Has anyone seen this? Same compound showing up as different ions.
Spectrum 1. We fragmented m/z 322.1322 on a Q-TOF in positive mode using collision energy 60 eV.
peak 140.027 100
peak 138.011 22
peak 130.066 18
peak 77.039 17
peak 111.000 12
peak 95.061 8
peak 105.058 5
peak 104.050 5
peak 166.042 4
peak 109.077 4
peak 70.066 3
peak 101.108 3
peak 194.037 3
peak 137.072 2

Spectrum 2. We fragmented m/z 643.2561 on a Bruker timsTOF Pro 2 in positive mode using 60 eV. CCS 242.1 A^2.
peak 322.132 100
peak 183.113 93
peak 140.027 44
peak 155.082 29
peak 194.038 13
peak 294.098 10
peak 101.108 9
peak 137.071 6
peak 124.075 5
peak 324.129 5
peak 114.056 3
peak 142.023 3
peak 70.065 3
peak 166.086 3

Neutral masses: 321.1249 from 322.1322 as [M+H]+, 321.1244 from 643.2561 as [2M+H]+.
1. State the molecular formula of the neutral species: C16H20ClN3O2
2. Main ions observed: from the [M+H]+ precursor, 140.027 C7H7ClN+; 138.011 C7H5ClN+; 130.066 C9H8N+; 111.000 C6H4Cl+; 77.039 C6H5+
3. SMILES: CN(C(=O)C1CC(=O)N(c2ccccc2Cl)C1)C1CCNC1
